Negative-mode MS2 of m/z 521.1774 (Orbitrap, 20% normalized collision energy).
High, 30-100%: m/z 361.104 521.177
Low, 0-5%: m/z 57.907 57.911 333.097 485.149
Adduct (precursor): [M-H]-. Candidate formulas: C25H28F6O5 (+1.1 ppm), C21H30F4N6OS2 (-2.3 ppm), C23H28F2N6O4S (-2.7 ppm); 221 CHNOPSFCl formulas within 5 ppm. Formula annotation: C23H28F2N6O4S. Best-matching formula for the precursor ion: C23H27F2N6O4S-. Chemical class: Organoheterocyclic compounds / Triazolopyrimidines. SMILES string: CCCSc1nc(NC2CC2c2ccc(F)c(F)c2)c2nnn(C3CC(OCCO)C(O)C3O)c2n1. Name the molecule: Ticagrelor.
